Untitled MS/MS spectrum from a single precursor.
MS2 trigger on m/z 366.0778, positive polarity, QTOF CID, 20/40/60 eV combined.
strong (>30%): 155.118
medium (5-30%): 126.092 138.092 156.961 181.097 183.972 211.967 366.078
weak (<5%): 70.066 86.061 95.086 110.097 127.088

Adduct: [M+H]+
Neutral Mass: 365.0698
Precursor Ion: C17H18Cl2N3O2+
Fragments: 211.967 C9H4Cl2NO+; 183.972 C8H4Cl2N+; 181.097 C9H13N2O2+; 155.118 C8H15N2O+; 138.092 C8H12NO+
Diagnostic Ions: 70.066 = pyrrolinium (proline/pyrrolidine immonium)
Formula: C17H17Cl2N3O2
Rdbe: 10
Groups: amide; lactam; benzene ring; indole; pyrrolidine; aryl chloride
Smiles: O=C(c1[nH]c2ccc(Cl)cc2c1Cl)N1CCC(N2CCCC2=O)C1
